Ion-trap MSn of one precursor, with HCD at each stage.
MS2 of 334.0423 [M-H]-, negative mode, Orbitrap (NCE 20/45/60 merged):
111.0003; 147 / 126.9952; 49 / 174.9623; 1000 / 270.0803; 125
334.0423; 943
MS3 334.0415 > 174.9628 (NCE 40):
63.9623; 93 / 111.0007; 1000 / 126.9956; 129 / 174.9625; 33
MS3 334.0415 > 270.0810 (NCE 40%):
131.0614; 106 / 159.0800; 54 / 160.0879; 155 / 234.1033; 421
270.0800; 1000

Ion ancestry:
C15H13ClN3O2S- -(C9H9N3)-> C6H4ClO2S-
{"formula": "C15H14ClN3O2S", "smiles": "c1(S(=O)(=O)Nc2nc3cc(C)c(C)cc3[nH]2)ccc(Cl)cc1"}
